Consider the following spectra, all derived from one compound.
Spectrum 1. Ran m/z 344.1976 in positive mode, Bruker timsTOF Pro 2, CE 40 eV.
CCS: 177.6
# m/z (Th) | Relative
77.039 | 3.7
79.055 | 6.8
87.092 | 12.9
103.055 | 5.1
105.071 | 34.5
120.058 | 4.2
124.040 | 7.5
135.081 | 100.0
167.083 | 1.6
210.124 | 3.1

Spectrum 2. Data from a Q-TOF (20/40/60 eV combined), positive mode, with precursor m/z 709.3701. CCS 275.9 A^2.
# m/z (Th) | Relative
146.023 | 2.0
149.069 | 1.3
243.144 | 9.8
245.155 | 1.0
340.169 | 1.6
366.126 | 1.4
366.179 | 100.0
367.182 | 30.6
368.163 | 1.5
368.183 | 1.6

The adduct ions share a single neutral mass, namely 343.1903 from 344.1976 as [M+H]+; 343.1904 from 709.3701 as [2M+Na]+.
FORMULA: C19H25N3O3
FRAGMENTS: from the [2M+Na]+ precursor, 366.179 C19H25N3NaO3+
SMILES: COc1ccccc1C(C)N1CCN(C(=O)Cc2cc(C)on2)CC1
NAME: 1-{4-[1-(2-methoxyphenyl)ethyl]piperazin-1-yl}-2-(5-methyl-1,2-oxazol-3-yl)ethan-1-one
